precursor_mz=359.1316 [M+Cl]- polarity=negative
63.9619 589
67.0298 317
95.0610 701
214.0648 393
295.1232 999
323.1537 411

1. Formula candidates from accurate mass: C16H30Cl2O2 (-0.3 ppm), C15H24N4O2S (+0.6 ppm), C12H22F6N2O (-4.4 ppm); 16 CHNOPSFCl formulas within 5 ppm
2. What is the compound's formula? C15H24N4O2S
3. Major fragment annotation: 323.1537 C15H23N4O2S-, 295.1232 C13H19N4O2S-, 95.0610 C5H7N2-, 67.0298 C3H3N2-, 63.9619 O2S-
4. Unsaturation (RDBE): 6
5. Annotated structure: O=S(=O)(NC1CCNC12CCC2)c1ccnn1CC1CCC1
6. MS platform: Orbitrap ID-X
7. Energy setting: NCE 60
